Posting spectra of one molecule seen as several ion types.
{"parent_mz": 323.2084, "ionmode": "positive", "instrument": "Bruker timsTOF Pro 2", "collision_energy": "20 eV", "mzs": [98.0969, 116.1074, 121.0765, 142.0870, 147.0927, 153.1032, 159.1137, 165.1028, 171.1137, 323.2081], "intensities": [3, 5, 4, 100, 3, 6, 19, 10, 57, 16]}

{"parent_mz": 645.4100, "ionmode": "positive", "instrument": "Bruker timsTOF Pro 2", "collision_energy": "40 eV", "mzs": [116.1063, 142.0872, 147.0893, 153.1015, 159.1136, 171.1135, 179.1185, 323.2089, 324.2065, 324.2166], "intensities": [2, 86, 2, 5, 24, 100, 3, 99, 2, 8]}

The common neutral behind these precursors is 322.2011 from 323.2084 as [M+H]+, 322.2014 from 645.4100 as [2M+H]+.
FORMULA: C16H26N4O3
FRAGMENTS: from the [2M+H]+ precursor, 323.2089 C16H27N4O3+; 171.1135 C8H15N2O2+; 159.1136 C7H15N2O2+; 153.1015 C8H13N2O+; 142.0872 C7H12NO2+
SMILES: CC(O)C1CCCN1C(=O)NCC1CCCOC1c1cn[nH]c1
